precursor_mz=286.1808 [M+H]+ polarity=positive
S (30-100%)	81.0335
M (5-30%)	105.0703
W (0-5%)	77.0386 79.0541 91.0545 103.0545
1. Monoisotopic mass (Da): 285.1729
2. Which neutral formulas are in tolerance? C11H23N7S (-0.1 ppm), C18H23NO2 (+2.3 ppm), C15H27NO2S (-9.6 ppm); 13 CHNOPSFCl formulas within 10 ppm
3. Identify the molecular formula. C18H23NO2
4. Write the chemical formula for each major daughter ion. 105.0703 C8H9+, 103.0545 C8H7+, 81.0335 C5H5O+, 79.0541 C6H7+, 77.0386 C6H5+
5. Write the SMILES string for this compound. N(Cc1ccco1)(C(=O)CC(C)c1ccccc1)C(C)C
6. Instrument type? Bruker timsTOF Pro 2
7. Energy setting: 60 eV
8. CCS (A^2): 165.9
